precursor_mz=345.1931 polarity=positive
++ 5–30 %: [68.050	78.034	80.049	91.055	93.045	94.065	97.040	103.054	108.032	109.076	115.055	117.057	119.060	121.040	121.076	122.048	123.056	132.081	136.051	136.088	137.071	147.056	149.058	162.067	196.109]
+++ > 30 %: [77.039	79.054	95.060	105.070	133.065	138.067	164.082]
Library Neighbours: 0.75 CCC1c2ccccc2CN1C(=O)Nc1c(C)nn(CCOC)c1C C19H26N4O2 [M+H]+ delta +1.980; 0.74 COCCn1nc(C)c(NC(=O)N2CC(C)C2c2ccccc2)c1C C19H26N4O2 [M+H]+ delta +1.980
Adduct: [M+H]+
Formula: C18H24N4O3
Diagnostic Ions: 77.039 = phenyl
Smiles: COCCn1nc(C)c(NC(=O)NC2c3ccccc3CC2O)c1C
Instrument: Bruker timsTOF Pro 2
Collision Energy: 60 eV
Ccs: 188.4
